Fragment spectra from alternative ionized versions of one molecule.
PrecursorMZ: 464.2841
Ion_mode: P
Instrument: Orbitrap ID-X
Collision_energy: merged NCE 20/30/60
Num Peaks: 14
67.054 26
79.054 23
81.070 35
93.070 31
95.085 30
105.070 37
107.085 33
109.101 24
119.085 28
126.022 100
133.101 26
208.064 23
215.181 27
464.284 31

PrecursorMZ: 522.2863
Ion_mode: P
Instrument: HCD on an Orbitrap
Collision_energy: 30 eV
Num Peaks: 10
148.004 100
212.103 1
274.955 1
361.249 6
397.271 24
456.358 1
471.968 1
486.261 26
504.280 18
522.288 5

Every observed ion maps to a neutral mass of 499.2980 from 464.2841 as [M+H-2H2O]+, 499.2971 from 522.2863 as [M+Na]+.
1. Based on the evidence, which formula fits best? C26H45NO6S
2. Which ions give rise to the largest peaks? from the [M+H-2H2O]+ precursor, 126.022 C2H8NO3S+; 107.085 C8H11+; 105.070 C8H9+; 93.070 C7H9+; 81.070 C6H9+
3. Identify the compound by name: Taurodeoxycholic acid
4. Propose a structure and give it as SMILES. CC(CCC(=O)NCCS(=O)(=O)O)C1CCC2C3CCC4CC(O)CCC4(C)C3CC(O)C12C
